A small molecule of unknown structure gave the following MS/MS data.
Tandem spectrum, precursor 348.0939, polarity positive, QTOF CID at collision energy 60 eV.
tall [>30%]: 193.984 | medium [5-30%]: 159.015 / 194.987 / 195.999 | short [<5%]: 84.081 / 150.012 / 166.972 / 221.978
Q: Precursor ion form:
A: [M+H]+
Q: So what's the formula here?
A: C17H18ClN3OS
Q: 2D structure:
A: O=C(c1cnc(-c2ccccc2Cl)s1)N1CCN2CCC1CC2
Q: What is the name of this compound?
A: 4-[2-(2-chlorophenyl)-1,3-thiazole-5-carbonyl]-1,4-diazabicyclo[3.2.2]nonane
